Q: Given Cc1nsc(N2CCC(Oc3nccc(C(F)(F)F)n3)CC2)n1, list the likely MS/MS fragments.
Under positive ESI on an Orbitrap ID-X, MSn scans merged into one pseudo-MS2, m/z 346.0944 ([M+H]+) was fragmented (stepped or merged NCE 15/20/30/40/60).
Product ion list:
> 30 %: 128.0275 182.0746. 5–30 %: 55.0290 59.9901 74.0057 87.0010 114.0370 346.0938. ≤ 5 %: 42.0338 44.9793 55.0541 82.0648 109.0758 141.0478 154.0429 165.0268.
